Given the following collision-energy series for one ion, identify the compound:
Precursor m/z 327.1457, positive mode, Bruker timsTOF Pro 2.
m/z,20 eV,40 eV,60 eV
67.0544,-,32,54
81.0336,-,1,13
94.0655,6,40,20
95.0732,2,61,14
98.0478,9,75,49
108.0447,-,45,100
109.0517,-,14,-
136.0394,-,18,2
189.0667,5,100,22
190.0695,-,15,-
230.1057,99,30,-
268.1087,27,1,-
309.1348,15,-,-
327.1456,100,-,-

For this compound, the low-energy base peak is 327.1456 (C17H19N4O3+) and the high-energy base peak is 108.0447 (C6H6NO+).
What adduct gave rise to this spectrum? [M+H]+
Annotate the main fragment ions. 309.1348 C17H17N4O2+, 268.1087 C15H14N3O2+, 230.1057 C13H14N2O2+, 189.0667 C10H9N2O2+, 136.0394 C7H6NO2+, 108.0447 C6H6NO+, 98.0478 C4H6N2O+, 95.0732 C6H9N+
Candidate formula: C17H18N4O3
What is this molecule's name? 1-cyano-N-{4-[(5-methyl-1,3,4-oxadiazol-2-yl)methoxy]phenyl}cyclopentane-1-carboxamide
What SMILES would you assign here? Cc1nnc(COc2ccc(NC(=O)C3(C#N)CCCC3)cc2)o1
